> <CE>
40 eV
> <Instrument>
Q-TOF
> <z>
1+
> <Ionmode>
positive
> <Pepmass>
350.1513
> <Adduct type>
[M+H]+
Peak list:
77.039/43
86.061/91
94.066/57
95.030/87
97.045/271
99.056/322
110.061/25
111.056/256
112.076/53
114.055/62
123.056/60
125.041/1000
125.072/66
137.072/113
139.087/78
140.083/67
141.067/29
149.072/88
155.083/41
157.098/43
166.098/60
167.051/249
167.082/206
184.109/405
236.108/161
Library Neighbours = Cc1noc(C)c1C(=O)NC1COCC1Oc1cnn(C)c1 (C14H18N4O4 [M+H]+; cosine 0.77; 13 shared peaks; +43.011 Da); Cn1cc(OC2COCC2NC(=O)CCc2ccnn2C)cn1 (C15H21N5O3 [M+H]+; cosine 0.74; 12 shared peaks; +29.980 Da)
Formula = C17H20FN3O4
Smiles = Cn1cc(OC2COCC2NC(=O)CCOc2ccccc2F)cn1
